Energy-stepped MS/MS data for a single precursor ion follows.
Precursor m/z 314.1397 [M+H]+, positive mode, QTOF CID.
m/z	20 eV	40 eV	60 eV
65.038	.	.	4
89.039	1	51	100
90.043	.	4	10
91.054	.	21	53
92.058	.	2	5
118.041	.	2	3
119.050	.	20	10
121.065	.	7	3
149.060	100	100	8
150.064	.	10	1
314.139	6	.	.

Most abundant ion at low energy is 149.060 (C9H9O2+); at high energy it is 89.039 (C7H5+).
- Main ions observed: 149.060 C9H9O2+, 119.050 C8H7O+, 91.054 C7H7+, 89.039 C7H5+
- Formula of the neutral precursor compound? C18H19NO4
- Give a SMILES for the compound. COCc1ccc(C(=O)NCCc2ccc3c(c2)OCO3)cc1
